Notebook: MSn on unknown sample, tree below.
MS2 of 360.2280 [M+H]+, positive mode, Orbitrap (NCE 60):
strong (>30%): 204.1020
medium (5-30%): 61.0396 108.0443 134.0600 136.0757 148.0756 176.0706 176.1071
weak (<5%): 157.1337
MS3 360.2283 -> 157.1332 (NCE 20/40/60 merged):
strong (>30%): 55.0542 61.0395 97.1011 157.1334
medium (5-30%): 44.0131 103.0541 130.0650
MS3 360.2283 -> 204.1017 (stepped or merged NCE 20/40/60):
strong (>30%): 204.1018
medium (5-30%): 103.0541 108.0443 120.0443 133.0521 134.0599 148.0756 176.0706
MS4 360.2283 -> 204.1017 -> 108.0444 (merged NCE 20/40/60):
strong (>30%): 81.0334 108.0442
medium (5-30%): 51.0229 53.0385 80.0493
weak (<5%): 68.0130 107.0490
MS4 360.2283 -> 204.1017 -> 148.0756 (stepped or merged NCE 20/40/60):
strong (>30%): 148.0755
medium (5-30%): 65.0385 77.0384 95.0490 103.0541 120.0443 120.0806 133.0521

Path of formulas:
C20H30N3O3+ -(C12H13NO2)-> C8H17N2O+
C20H30N3O3+ -(C8H16N2O)-> C12H14NO2+ -(C6H8O)-> C6H6NO+
C20H30N3O3+ -(C8H16N2O)-> C12H14NO2+ -(C3H4O)-> C9H10NO+
Identify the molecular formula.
C20H29N3O3
What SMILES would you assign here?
CCOc1ccc(N2CC(NC(=O)NC3CCCCC3C)CC2=O)cc1
